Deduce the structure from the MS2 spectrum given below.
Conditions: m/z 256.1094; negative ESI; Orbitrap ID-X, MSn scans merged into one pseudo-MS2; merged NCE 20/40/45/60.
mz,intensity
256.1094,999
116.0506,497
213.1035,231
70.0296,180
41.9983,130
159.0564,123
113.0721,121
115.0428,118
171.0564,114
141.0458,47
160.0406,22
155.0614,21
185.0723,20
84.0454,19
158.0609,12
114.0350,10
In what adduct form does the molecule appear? [M-H]-
Which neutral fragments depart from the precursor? CHNO (isocyanic acid) to 213.1035
Molecular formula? C14H15N3O2
Detected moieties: amide; benzene ring; indole; pyrrolidine
Structure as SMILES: NC(=O)C1CCN(C(=O)c2ccc3[nH]ccc3c2)C1
